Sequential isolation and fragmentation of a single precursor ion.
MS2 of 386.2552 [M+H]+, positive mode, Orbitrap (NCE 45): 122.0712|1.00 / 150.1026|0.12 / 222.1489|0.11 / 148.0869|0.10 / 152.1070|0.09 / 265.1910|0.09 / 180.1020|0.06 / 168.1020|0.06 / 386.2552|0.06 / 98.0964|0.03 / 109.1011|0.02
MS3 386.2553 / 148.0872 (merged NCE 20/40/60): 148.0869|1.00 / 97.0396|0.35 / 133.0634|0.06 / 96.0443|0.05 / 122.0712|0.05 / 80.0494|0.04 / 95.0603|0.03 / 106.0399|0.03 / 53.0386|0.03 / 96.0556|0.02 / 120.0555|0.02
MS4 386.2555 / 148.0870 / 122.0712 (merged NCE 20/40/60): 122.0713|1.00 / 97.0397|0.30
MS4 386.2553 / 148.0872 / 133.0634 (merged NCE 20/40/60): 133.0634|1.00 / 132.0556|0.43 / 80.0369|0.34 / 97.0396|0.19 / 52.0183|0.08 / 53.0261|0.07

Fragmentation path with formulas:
C21H32N5O2+, minus C13H22N2O2 gives C8H10N3+, minus C2H2 gives C6H8N3+
C21H32N5O2+, minus C13H22N2O2 gives C8H10N3+, minus CH3 gives C7H7N3+
Q: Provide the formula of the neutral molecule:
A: C21H31N5O2
Q: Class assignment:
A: Piperazines
Q: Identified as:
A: buspirone
Q: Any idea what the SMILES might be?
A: O=C1CC2(CCCC2)CC(=O)N1CCCCN1CCN(c2ncccn2)CC1
